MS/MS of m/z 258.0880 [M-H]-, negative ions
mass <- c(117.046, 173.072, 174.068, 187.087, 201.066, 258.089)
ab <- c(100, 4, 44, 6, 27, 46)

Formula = C13H13N3O3
Fragments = 174.068 C9H8N3O-; 117.046 C7H5N2-
Name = 1-hydroxy-N-[3-(5-methyl-1,3,4-oxadiazol-2-yl)phenyl]cyclopropane-1-carboxamide
Smiles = Cc1nnc(-c2cccc(NC(=O)C3(O)CC3)c2)o1
Instrument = Bruker timsTOF Pro 2
Collision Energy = stepped 20/40/60 eV
Ccs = 164.4
